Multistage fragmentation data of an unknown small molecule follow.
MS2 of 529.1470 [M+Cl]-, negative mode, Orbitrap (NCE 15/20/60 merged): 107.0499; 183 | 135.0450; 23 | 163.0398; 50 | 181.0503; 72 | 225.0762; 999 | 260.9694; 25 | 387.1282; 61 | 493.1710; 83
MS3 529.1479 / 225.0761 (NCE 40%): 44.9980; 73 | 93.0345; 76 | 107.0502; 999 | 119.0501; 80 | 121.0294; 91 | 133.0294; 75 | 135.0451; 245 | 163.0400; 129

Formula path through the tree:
C24H30ClO11-, minus C13H17ClO6 gives C11H13O5-
{"formula": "C24H30O11", "class": "Organic oxygen compounds > Organooxygen compounds > Carbohydrates and carbohydrate conjugates", "smiles": "CC(O)C(O)(Cc1ccc(O)cc1)C(=O)OCc1ccc(OC2OC(CO)C(O)C(O)C2O)cc1", "name": "challenge-204"}
